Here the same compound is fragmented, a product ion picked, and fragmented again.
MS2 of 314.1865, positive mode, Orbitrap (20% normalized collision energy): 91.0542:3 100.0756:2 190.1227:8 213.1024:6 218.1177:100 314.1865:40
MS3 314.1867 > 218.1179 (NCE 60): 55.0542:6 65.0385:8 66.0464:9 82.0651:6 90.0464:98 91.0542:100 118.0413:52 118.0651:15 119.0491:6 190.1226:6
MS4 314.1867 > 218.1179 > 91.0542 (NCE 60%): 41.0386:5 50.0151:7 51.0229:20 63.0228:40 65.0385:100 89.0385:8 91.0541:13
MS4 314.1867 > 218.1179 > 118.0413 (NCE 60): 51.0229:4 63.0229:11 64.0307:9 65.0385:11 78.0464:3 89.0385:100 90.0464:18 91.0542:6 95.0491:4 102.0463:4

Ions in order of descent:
C18H24N3O2+ -(C5H8N2)-> C13H16NO2+ -(C6H9NO2)-> C7H7+
C18H24N3O2+ -(C5H8N2)-> C13H16NO2+ -(C5H10NO)-> C8H6O+
{"adduct": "[M+H]+", "formula": "C18H23N3O2", "smiles": "Cc1cc(C)n(Cc2ccc(C(=O)N3CCC(CO)C3)cc2)n1"}
